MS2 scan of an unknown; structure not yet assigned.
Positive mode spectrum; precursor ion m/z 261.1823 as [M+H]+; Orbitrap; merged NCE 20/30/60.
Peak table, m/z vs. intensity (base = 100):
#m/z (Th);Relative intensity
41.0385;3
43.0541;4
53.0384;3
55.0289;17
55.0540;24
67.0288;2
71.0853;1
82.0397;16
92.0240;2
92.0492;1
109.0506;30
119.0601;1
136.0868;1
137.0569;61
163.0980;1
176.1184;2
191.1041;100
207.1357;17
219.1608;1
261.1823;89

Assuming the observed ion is [M+H]+, M is 261.1823 - 1.0073 = 260.1750 Da.
5 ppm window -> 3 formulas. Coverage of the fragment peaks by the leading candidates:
C13H20N6 +0.3 ppm, 100%
C15H23F3 -0.6 ppm, 74%
C10H21FN6O -4.1 ppm, 25%
Best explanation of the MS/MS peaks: C13H20N6 (+0.3 ppm, RDBE 7).
Product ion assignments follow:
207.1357 C9H15N6+, loss of C4H6
191.1041 C8H11N6+, loss of C5H10
137.0569 C4H5N6+, loss of C9H16
55.0540 C4H7+, loss of C9H14N6
43.0541 C3H7+, loss of C10H14N6
41.0385 C3H5+, loss of C10H16N6
Verdict: CCC(CC)Nc1ncnc2c1nnn2CC1CC1 (formula C13H20N6).
